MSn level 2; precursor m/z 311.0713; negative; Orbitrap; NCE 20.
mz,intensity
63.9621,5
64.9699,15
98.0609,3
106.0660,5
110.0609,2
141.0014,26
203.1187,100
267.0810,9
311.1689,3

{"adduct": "[M-H]-", "neutral_mass": "312.0780", "neutral_losses": "CO2 (carbon dioxide) to 267.0810", "formula": "C13H16N2O5S", "groups": "carboxylic acid; amide; sulfonamide; benzene ring; pyrrolidine", "smiles": "CNC(=O)C1CCCN1S(=O)(=O)c1ccccc1C(=O)O"}
